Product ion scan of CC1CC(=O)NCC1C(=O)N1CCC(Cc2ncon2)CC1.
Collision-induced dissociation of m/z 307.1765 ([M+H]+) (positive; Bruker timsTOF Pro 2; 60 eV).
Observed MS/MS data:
67.0421:7 69.0344:52 77.0393:19 79.0551:20 80.0503:31 81.0711:17 82.0660:100 83.0498:19 94.0659:19 95.0608:10 96.0816:22 98.0969:10 106.0657:13 108.0697:10 109.0767:12 123.0922:25 125.1080:14 140.1187:30 151.0872:10 168.1137:84
